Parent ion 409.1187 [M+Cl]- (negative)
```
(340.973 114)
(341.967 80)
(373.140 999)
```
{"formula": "C20H18N6O2", "class": "Benzene and substituted derivatives / Anilides", "smiles": "Cc1ccc(C)c(NC(=O)Cn2cnc(-c3noc(-c4ccncc4)n3)c2)c1", "instrument": "Orbitrap ID-X", "collision_energy": "15% (normalized)"}
